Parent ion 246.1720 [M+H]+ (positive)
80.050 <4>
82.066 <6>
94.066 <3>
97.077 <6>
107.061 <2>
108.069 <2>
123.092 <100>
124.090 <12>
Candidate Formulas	C10H20FN5O (-1.9 ppm), C13H19N5 (+2.8 ppm), C12H24ClN3 (-4.7 ppm), C12H23NO4 (+8.2 ppm)
Formula	C13H19N5
Precursor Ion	C13H20N5+
Fragments	123.092 C7H11N2+, 97.077 C5H9N2+, 80.050 C5H6N+
Name	3,6-dimethyl-N-[(1,3,5-trimethyl-1H-pyrazol-4-yl)methyl]pyrazin-2-amine
Smiles	Cc1cnc(C)c(NCc2c(C)nn(C)c2C)n1
Instrument	Bruker timsTOF Pro 2
Collision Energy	60 eV
Ccs	166.7
